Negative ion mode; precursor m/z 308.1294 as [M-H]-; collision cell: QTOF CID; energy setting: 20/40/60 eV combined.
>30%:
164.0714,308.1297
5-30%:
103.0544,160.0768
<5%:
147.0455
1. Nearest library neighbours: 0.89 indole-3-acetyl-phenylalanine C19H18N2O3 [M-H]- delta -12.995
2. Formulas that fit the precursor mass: C19H19NO3 (+0.6 ppm), C11H23N3O5S (+2.7 ppm), C17H16FN5 (-7.4 ppm), C9H20ClF4N5 (+7.6 ppm), C11H20FN3O6 (+9.9 ppm); 33 CHNOPSFCl formulas within 10 ppm
3. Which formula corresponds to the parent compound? C19H19NO3
4. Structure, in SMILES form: O=C(O)CC(NC(=O)C1CCc2ccccc21)c1ccccc1
